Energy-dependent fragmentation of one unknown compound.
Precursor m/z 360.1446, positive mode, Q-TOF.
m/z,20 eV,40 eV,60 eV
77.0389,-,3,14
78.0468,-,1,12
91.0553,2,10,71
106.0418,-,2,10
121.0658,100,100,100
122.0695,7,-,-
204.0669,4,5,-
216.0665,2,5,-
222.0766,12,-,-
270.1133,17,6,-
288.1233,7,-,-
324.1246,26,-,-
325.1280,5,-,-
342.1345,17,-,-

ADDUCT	[M+H]+
FRAGMENTS	342.1345 C19H20NO5+, 324.1246 C19H18NO4+, 270.1133 C16H16NO3+, 222.0766 C11H12NO4+, 121.0658 C8H9O+, 91.0553 C7H7+, 78.0468 C6H6+, 77.0389 C6H5+
FORMULA	C19H21NO6
SMILES	O(Cc1cccc(OC)c1)C(C)C(=O)Nc1ccc(OC)cc1C(=O)O
